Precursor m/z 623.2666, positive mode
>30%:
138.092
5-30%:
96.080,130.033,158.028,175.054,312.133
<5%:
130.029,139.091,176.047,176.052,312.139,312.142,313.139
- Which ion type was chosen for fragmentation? [2M+H]+
- what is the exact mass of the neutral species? 311.1304
- Elemental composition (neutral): C14H21N3O3S
- Assign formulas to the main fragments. 158.028 C6H8NO2S+; 138.092 C8H12NO+; 130.033 C5H8NOS+; 96.080 C6H10N+
- Elucidated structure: CC(=O)N1CSCC1C(=O)NC(C)(C)c1c(C)noc1C
- What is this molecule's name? 3-acetyl-N-[2-(3,5-dimethyl-1,2-oxazol-4-yl)propan-2-yl]-1,3-thiazolidine-4-carboxamide
- MS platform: Bruker timsTOF Pro 2
- Collision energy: stepped 20/40/60 eV
- CCS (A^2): 240.7
